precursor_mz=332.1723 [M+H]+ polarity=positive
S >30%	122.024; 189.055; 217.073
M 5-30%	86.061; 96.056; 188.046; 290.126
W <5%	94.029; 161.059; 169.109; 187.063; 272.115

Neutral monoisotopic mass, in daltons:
331.1644
Deduce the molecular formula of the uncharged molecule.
C16H21N5O3
Assign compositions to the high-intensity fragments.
290.126 C13H16N5O3+; 272.115 C13H14N5O2+; 217.073 C10H9N4O2+; 188.046 C9H6N3O2+; 169.109 C7H13N4O+; 122.024 C6H4NO2+; 96.056 C4H6N3+; 86.061 C4H8NO+
Please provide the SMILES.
C(=O)(Nc1cnn(CC(=O)N(C)C)c1)c1ccc(OC(C)C)nc1
Title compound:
N-{1-[(dimethylcarbamoyl)methyl]-1H-pyrazol-4-yl}-6-(propan-2-yloxy)pyridine-3-carboxamide
Which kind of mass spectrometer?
Bruker timsTOF Pro 2
CE:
40 eV
CCS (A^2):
192.4
